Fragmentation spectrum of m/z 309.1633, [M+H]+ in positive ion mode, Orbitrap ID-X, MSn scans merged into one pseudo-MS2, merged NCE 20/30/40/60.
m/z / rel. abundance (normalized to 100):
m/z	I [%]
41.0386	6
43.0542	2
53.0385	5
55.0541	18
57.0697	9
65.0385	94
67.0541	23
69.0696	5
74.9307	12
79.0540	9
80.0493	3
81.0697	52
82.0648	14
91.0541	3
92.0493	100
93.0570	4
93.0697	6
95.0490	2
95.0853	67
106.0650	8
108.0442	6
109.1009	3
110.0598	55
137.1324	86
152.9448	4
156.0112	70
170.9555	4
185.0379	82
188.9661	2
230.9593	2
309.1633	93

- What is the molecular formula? C16H24N2O2S
- Inferred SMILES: CC1(C)CC2CC(C)(CN2S(=O)(=O)c2cccc(N)c2)C1
- Compound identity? 3-[(1,3,3-trimethyl-6-azabicyclo[3.2.1]oct-6-yl)sulfonyl]phenylamine
